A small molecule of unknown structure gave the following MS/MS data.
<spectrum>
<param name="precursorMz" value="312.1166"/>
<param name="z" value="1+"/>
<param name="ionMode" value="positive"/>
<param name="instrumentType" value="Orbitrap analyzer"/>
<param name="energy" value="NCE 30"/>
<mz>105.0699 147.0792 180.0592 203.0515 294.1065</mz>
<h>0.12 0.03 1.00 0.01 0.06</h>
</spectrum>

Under [M+H]+, neutral M equals 312.1166 - 1.0073 = 311.1093 Da.
formula_candidates=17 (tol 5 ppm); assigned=C17H17N3OS; error=+0.3 ppm; rdbe=11
Working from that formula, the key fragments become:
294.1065 C17H16N3S+, loss of water (H2O)
180.0592 C8H10N3S+, loss of C9H8O
105.0699 C8H9+, loss of C9H9N3OS
Fragments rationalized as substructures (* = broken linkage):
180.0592 *Nc1cc(-c2ccn[nH]2)sc1C
105.0699 *CCc1ccccc1
Hit: N-[2-METHYL-5-(1H-PYRAZOL-5-YL)THIOPHEN-3-YL]-3-PHENYLPROPANAMIDE, C17H17N3OS, Cc1sc(-c2ccn[nH]2)cc1NC(=O)CCc1ccccc1
